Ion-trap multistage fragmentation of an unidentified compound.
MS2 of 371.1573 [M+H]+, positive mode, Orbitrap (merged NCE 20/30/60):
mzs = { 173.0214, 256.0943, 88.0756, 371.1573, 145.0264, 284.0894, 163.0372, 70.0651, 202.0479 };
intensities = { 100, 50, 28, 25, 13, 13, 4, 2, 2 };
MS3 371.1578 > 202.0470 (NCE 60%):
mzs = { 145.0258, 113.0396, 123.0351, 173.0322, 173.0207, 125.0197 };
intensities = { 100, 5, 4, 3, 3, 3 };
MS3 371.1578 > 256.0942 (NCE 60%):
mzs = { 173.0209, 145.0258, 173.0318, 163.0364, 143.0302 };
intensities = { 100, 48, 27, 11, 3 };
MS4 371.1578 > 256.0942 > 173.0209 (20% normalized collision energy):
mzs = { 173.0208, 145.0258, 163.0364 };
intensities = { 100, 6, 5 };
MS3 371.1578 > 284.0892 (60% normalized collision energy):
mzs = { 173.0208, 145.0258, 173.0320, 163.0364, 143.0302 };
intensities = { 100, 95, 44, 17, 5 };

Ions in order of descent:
C18H22F3N2O3+ -(C9H15NO2)-> C9H7F3NO+
C18H22F3N2O3+ -(C5H9NO2)-> C13H13F3NO+ -(C5H9N)-> C8H4F3O+
C18H22F3N2O3+ -(C4H9NO)-> C14H13F3NO2+
formula	C18H21F3N2O3
smiles	C1CC(C(=O)N2CCOCC2)CCN1C(=O)c1cccc(C(F)(F)F)c1
